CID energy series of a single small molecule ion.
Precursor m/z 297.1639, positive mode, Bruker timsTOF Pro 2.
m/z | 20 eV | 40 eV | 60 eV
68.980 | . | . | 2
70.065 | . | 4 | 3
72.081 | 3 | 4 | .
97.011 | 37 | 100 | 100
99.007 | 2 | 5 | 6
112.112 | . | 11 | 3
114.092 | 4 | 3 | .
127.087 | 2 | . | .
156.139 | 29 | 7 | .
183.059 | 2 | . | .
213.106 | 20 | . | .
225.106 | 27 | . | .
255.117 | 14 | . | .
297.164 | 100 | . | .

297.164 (C15H25N2O2S+) dominates at low energy and 97.011 (C5H5S+) at high energy.
How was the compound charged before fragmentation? [M+H]+. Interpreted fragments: 255.117 C12H19N2O2S+; 225.106 C11H17N2OS+; 213.106 C10H17N2OS+; 156.139 C9H18NO+; 112.112 C7H14N+; 97.011 C5H5S+. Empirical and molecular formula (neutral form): C15H24N2O2S. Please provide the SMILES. CC(C)N(CC(=O)NCc1cccs1)C1CCOCC1.
